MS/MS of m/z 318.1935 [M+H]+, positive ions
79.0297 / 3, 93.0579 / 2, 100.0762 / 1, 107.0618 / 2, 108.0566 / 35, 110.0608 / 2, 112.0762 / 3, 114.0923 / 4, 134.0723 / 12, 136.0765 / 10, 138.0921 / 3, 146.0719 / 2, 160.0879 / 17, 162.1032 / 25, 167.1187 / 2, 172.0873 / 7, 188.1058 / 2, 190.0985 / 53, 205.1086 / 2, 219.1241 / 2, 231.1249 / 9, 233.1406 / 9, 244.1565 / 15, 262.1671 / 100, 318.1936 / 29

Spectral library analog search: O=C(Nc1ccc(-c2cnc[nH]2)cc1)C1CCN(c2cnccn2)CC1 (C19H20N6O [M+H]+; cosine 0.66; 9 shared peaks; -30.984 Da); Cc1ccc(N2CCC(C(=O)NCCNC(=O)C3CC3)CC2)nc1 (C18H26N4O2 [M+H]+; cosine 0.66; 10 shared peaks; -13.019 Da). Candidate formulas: C15H28ClN3O2 (-2.5 ppm), C16H23N5O2 (+3.3 ppm), C10H25F2N5O4 (-3.9 ppm), C13H24F5N3 (-8.9 ppm); 16 CHNOPSFCl formulas within 10 ppm. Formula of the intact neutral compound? C16H23N5O2. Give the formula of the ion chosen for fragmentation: C16H24N5O2+. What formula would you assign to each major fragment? 262.1671 C13H20N5O+, 190.0985 C10H12N3O+, 108.0566 C5H6N3+. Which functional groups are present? amide; piperidine. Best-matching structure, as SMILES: CCC(=O)N1CCN(C(=O)C2CCN(c3cnccn3)CC2)C1. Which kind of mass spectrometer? Bruker timsTOF Pro 2. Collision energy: stepped 20/40/60 eV. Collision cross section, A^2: 177.5.
